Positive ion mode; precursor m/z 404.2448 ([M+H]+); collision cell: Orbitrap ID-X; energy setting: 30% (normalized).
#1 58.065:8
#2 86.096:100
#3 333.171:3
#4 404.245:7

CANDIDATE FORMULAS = C13H34FN7O4S (-0.4 ppm), C24H29N5O (+0.8 ppm), C21H38FNOS2 (-0.9 ppm); 27 CHNOPSFCl formulas within 5 ppm
FORMULA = C24H29N5O
FRAGMENTS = 333.171 C20H21N4O+, 86.096 C5H12N+, 58.065 C3H8N+
DIAGNOSTIC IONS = 58.065 = dimethyliminium
SMILES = Cc1nc2cc(NC(=O)CCc3c[nH]c4ccccc34)ccc2n1CCCN(C)C
NAME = N-{1-[3-(dimethylamino)propyl]-2-methyl-1H-benzimidazol-5-yl}-3-(1H-indol-3-yl)propanamide
